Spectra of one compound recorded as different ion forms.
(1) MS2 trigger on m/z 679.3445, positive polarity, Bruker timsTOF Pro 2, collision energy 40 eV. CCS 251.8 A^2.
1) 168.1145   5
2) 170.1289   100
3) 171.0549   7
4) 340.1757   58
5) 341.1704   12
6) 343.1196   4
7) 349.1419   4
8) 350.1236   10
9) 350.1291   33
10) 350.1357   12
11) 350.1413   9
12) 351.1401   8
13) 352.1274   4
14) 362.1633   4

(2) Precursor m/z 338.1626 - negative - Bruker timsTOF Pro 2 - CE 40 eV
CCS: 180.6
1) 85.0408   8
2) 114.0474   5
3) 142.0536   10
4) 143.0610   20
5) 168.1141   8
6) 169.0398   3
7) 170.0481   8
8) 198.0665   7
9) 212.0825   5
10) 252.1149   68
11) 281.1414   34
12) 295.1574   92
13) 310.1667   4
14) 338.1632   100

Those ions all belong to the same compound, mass 339.1686 from 679.3445 as [2M+H]+, 339.1699 from 338.1626 as [M-H]-.
{"formula": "C18H21N5O2", "fragments": "from the [2M+H]+ precursor, 340.1757 C18H22N5O2+, 171.0549 C10H7N2O+, 170.1289 C8H16N3O+, 168.1145 C8H14N3O+", "smiles": "O=C(c1c[nH]nc1-c1ccccc1)N1CCCC(N2CCNC2=O)C1"}
